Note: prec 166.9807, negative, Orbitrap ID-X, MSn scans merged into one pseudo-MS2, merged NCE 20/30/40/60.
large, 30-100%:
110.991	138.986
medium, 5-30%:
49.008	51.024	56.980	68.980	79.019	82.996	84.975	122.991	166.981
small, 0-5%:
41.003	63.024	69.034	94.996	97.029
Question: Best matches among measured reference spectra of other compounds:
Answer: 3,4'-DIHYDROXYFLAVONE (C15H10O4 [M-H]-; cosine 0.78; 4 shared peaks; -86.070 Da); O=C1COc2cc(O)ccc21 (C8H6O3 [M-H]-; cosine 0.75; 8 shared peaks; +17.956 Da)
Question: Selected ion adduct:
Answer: [M-H]-
Question: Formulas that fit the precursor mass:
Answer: C5H6F2S2 (+0.5 ppm), C7H4O3S (-0.8 ppm)
Question: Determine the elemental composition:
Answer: C7H4O3S
Question: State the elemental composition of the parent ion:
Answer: C7H3O3S-
Question: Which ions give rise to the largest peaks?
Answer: 138.986 C6H3O2S-; 122.991 C6H3OS-
Question: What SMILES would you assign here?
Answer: O=c1oc2cc(O)ccc2s1
Question: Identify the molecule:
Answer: Tioxolone
